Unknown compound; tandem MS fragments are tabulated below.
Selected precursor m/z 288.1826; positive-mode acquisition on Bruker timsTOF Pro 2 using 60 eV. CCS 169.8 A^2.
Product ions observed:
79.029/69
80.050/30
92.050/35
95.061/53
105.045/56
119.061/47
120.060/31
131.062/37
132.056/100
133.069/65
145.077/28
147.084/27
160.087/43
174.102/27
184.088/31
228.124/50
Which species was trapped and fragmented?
[M+H]+
MolecularFormula:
C15H21N5O
Identify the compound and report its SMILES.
COC1CCCN(c2ccc(-n3nc(C)cc3C)nn2)C1
